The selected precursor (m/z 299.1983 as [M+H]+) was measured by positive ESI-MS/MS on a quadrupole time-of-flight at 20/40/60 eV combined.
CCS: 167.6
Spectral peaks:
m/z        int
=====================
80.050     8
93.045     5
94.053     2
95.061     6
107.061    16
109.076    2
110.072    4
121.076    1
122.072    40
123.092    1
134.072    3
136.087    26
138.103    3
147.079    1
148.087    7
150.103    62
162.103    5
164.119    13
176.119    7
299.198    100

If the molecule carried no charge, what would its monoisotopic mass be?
298.1906
Parent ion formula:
C16H23N6+
What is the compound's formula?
C16H22N6
Substructures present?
aniline nitrogen
Best-matching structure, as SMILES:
Cc1ccc(N2CCCN(c3nc(C)cnc3C)CC2)nn1
Proper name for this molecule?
1-(3,6-dimethylpyrazin-2-yl)-4-(6-methylpyridazin-3-yl)-1,4-diazepane
